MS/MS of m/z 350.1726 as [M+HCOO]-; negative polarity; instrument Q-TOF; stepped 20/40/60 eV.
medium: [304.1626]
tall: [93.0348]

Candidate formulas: C9H23N9OS (-0.8 ppm), C16H23N3O3 (+1.5 ppm), C13H24FN3O4 (-2.3 ppm), C13H27N3O3S (-9.6 ppm); 15 CHNOPSFCl formulas within 10 ppm
Formula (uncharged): C16H23N3O3
Formula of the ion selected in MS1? C17H24N3O5-
Top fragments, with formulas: 93.0348 C6H5O-
SMILES: NC(=O)C1CCCCN1CC(=O)NCCOc1ccccc1
